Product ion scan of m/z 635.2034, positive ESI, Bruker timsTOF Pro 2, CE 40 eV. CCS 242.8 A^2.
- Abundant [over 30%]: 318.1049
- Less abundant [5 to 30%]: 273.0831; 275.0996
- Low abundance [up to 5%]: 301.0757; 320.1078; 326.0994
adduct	[2M+H]+
formula	C16H13F2N3O2
fragments	318.1049 C16H14F2N3O2+; 273.0831 C15H11F2N2O+
rdbe	11
smiles	NC(=O)N1CCc2cc(NC(=O)c3ccc(F)c(F)c3)ccc21
name	5-(3,4-difluorobenzamido)-2,3-dihydro-1H-indole-1-carboxamide
